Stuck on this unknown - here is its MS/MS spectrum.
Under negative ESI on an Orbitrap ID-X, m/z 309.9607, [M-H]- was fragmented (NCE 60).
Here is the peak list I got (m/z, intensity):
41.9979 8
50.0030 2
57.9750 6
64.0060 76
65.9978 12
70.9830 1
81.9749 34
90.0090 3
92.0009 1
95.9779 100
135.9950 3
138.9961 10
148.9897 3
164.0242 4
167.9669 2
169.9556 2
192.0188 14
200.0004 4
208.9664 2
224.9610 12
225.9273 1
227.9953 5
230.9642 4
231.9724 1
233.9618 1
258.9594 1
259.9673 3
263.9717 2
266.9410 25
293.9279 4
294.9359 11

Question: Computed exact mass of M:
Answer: 310.9687
Question: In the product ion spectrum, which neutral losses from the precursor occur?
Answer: CH3 (a methyl radical) to 294.9359
Question: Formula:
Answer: C12H7Cl2N3OS
Question: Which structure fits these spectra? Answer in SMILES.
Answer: CSc1nc(-c2ccc(Cl)cc2Cl)[nH]c(=O)c1C#N
